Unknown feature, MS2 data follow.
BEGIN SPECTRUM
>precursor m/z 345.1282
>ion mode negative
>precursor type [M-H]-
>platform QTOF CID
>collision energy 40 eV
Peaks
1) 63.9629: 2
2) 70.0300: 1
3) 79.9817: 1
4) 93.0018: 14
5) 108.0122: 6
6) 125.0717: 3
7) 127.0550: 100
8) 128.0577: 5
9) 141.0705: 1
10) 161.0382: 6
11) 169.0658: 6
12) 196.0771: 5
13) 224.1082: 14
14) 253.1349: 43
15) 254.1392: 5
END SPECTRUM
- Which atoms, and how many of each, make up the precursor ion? C18H21N2O3S-
- Determine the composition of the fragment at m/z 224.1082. C15H14NO-
- From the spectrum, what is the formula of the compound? C18H22N2O3S
- Functional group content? amide; sulfonamide; benzene ring; piperidine
- Structure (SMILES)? c1ccc(C(=O)NC2CCN(S(=O)(=O)CC)CC2)c2ccccc12
